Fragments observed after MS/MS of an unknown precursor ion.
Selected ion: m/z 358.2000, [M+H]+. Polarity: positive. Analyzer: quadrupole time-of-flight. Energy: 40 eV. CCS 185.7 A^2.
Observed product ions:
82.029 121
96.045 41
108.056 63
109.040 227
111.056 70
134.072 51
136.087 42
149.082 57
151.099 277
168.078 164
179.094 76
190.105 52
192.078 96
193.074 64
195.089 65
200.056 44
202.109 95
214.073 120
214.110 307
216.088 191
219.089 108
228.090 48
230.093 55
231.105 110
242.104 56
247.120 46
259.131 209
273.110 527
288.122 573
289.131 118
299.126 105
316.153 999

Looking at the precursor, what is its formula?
C17H24N7O2+
Deduce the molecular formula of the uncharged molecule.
C17H23N7O2
Ring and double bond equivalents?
10
Substructures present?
nitrile, piperidine, pyrimidine
Connectivity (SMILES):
Cn1c(N2CCC(c3nncn3C(C)C)CC2)c(C#N)c(=O)n(C)c1=O
